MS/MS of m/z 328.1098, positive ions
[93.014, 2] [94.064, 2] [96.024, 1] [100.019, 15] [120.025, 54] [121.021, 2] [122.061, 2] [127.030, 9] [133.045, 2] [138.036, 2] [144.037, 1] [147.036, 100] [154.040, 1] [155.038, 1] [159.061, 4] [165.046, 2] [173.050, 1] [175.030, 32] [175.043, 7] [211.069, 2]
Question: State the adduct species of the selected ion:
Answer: [M+H]+
Question: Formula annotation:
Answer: C17H14FN3O3
Question: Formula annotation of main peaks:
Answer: 175.030 C9H4FN2O+, 147.036 C8H4FN2+, 127.030 C8H3N2+
Question: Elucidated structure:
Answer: O=C(c1cc2nccnc2cc1F)N1CCOC(c2ccco2)C1
Question: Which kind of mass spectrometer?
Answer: Bruker timsTOF Pro 2
Question: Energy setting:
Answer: 60 eV
Question: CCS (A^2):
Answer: 171.5
